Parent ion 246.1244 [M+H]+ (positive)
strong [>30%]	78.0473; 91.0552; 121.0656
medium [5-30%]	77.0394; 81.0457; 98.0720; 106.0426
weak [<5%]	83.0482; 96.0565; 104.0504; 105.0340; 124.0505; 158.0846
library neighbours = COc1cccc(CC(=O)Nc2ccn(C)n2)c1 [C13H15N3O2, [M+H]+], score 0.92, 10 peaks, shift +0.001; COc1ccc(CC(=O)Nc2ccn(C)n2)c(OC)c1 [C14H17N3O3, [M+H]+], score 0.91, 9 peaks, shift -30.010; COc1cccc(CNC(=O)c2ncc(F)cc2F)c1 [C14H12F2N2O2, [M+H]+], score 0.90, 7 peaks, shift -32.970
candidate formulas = C5H17ClFN7O (+1.7 ppm), C13H15N3O2 (+2.8 ppm), C11H20NO3P (-3.9 ppm), C10H19ClF3N (+5.4 ppm); 10 CHNOPSFCl formulas within 10 ppm
formula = C13H15N3O2
fragments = 121.0656 C8H9O+, 98.0720 C4H8N3+, 91.0552 C7H7+, 78.0473 C6H6+, 77.0394 C6H5+
groups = amide, methoxy, benzene ring, pyrazole
smiles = COc1cccc(CC(=O)Nc2cc(C)n[nH]2)c1
instrument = Bruker timsTOF Pro 2
collision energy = 60 eV
ccs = 159.9
